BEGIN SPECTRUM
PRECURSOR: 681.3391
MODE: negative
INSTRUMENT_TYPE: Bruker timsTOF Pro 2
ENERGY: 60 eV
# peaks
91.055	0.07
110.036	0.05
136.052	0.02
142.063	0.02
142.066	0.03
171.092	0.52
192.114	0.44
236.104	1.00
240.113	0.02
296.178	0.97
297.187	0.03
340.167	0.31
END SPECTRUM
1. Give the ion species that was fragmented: [2M-H]-
2. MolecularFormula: C19H23N3O3
3. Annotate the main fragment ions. 296.178 C18H22N3O-; 236.104 C11H14N3O3-; 171.092 C11H11N2-
4. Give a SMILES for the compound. CC1CCC(C(=O)O)CN1C(=O)c1ccn(CCc2ccccc2)n1
